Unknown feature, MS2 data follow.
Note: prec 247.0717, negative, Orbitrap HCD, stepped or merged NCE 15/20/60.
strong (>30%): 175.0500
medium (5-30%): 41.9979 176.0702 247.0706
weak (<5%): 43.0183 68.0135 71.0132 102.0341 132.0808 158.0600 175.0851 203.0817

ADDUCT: [M-H]-
FRAGMENTS: 176.0702 C10H10NO2-, 175.0500 C9H7N2O2-, 132.0808 C9H10N-, 41.9979 CNO-
FORMULA: C12H12N2O4
RDBE: 8
CLASS: Azolidines / Imidazolidines
SMILES: O=C(O)CCC1(c2ccccc2)NC(=O)NC1=O
